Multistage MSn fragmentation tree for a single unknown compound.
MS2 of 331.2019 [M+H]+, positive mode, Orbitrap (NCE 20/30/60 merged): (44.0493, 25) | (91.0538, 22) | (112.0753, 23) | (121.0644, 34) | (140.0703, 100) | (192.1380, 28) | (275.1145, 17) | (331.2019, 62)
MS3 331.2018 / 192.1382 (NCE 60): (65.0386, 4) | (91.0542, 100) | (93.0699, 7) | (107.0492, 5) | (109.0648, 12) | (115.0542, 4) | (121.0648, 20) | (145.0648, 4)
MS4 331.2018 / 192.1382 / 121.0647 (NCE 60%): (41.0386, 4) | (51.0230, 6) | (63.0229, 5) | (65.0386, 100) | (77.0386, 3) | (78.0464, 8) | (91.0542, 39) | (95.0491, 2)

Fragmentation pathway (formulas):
C19H27N2O3+, minus C7H9NO2 gives C12H18NO+, minus C4H9N gives C8H9O+
{"formula": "C19H26N2O3", "smiles": "COc1ccccc1CC1CCCN1C(=O)C1CCN(C)C(=O)C1"}
